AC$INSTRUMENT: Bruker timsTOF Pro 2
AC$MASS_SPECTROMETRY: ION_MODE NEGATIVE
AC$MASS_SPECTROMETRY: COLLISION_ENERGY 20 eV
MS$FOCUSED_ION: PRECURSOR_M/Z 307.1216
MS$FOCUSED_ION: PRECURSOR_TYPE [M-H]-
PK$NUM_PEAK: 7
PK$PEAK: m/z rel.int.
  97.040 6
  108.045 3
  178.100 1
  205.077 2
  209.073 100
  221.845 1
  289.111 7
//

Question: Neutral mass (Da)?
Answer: 308.1285
Question: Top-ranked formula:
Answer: C14H17FN4O3
Question: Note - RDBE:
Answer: 8
Question: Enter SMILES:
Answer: Cc1noc(CC2(O)CCCN(C(=O)c3cc(F)c[nH]3)C2)n1
